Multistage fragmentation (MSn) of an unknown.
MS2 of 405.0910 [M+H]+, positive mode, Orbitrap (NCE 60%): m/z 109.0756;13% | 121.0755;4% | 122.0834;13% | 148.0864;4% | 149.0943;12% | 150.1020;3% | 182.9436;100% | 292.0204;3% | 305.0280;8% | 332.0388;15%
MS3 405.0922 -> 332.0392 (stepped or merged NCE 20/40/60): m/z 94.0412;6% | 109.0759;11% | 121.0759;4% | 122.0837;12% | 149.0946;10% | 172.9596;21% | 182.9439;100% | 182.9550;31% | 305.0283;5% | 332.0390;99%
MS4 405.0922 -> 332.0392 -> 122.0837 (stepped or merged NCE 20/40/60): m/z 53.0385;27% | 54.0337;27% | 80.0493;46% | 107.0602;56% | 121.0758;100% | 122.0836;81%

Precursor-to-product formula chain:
C18H22BrN4O2+ -(C3H7NO)-> C15H15BrN3O+ -(C8H5BrNO)-> C7H10N2+
1. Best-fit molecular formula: C18H21BrN4O2
2. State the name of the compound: N-{[5-(3-BROMOBENZOYL)-3-METHYL-3H,4H,5H,6H,7H-IMIDAZO[4,5-C]PYRIDIN-2-YL]METHYL}PROPANAMIDE
3. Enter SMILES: CCC(=O)NCc1nc2c(n1C)CN(C(=O)c1cccc(Br)c1)CC2
